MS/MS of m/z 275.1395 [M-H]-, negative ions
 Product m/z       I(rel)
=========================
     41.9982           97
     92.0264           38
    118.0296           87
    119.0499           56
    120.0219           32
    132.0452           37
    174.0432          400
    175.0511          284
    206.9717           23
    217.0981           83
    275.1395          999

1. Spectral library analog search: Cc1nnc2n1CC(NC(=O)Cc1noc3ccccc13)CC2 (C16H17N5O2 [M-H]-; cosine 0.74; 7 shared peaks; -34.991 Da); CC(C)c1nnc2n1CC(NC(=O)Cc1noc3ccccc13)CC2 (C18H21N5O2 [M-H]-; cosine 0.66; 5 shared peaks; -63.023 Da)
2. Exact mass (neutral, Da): 276.1474
3. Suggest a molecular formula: C15H20N2O3
4. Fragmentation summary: 217.0981 C12H13N2O2-, 175.0511 C9H7N2O2-, 174.0432 C9H6N2O2-, 132.0452 C8H6NO-, 118.0296 C7H4NO-, 41.9982 CNO-
5. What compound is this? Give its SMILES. CC(C)(O)C(C)(C)NC(=O)Cc1noc2ccccc12
6. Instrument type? Orbitrap ID-X
7. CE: merged NCE 20/45/60
